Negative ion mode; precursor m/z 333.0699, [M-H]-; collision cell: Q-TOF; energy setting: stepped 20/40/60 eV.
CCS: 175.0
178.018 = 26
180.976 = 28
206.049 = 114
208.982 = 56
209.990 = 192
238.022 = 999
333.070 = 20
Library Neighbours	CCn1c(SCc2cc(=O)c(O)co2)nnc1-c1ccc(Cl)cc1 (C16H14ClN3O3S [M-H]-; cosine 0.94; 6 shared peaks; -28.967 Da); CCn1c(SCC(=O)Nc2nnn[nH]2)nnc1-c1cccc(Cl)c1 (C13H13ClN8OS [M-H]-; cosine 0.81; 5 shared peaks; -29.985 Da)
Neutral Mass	334.0767
Candidate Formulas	C10H18Cl2F2N4O2 (-0.9 ppm), C14H15ClN6S (+1.3 ppm), C19H11F5 (-2.7 ppm), C13H25Cl2FS2 (+3.9 ppm), C11H21ClFO6P (+7.0 ppm); 98 CHNOPSFCl formulas within 10 ppm
Formula	C14H15ClN6S
Groups	thioether, benzene ring, aryl chloride
Smiles	n1nc(SCCc2c[nH]nn2)n(CC)c1-c1cccc(Cl)c1
Name	3-(3-chlorophenyl)-4-ethyl-5-{[2-(1H-1,2,3-triazol-4-yl)ethyl]sulfanyl}-4H-1,2,4-triazole
